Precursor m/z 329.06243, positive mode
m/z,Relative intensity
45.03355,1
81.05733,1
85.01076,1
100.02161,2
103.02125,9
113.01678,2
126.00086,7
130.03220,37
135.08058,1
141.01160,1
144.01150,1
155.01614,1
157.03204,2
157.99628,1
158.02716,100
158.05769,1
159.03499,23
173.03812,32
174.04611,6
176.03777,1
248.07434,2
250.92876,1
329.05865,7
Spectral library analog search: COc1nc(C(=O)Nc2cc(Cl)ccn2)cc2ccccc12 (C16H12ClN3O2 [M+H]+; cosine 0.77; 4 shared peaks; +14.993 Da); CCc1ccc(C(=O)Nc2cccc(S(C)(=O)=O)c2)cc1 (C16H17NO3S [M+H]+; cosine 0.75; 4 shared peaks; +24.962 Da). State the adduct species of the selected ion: [M+H]+. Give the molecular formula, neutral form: C13H16N2O4S2. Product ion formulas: 173.03812 C6H9N2O2S+, 158.02716 C6H8NO2S+, 130.03220 C5H8NOS+. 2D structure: COC(=O)C1CC(=NNS(=O)(=O)c2ccc(C)cc2)CS1. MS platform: Orbitrap ID-X. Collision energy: NCE 15.
